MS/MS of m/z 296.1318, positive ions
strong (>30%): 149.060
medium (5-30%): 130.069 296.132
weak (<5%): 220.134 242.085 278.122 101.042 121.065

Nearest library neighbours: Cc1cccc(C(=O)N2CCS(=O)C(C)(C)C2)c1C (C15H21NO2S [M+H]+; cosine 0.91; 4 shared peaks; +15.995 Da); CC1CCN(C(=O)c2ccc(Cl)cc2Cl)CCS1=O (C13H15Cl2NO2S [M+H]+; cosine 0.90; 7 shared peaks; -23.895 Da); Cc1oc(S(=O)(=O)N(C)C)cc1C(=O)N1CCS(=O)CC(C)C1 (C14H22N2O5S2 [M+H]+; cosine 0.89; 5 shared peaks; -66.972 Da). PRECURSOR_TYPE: [M+H]+. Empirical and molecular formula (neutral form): C15H21NO3S. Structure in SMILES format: CCOc1cccc(C(=O)N2CCC(C)S(=O)CC2)c1. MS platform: Bruker timsTOF Pro 2. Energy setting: 20 eV. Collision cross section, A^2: 168.8.
